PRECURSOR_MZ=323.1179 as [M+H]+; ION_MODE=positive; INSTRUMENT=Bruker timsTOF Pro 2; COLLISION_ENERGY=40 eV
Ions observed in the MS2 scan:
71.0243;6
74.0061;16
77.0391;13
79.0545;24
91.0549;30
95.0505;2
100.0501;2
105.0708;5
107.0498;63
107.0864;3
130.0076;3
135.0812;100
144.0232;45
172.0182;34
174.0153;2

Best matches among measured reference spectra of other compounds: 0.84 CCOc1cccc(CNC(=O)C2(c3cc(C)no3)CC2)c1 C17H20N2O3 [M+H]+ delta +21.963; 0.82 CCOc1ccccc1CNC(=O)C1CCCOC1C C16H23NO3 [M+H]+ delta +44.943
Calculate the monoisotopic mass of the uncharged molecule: 322.1100
Which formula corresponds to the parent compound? C14H18N4O3S
State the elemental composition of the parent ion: C14H19N4O3S+
Seeing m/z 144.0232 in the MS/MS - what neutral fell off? C10H13NO2
Proposed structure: CCOc1cccc(CNC(=O)CSc2n[nH]c(=O)n2C)c1
